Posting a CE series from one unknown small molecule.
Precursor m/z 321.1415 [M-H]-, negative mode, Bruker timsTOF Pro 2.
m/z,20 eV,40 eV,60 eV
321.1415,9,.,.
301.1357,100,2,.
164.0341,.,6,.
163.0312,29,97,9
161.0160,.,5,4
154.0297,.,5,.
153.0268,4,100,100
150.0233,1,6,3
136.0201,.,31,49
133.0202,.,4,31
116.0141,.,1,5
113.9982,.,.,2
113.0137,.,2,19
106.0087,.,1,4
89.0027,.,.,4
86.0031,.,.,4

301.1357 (C17H18FN2O2-) rules the low-energy spectrum, and 153.0268 (C7H3F2N2-) rules the high-energy one.
1. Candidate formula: C17H20F2N2O2
2. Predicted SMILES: C1CC2(CCOCC2)C(O)C1CNc1c(F)cc(C#N)cc1F
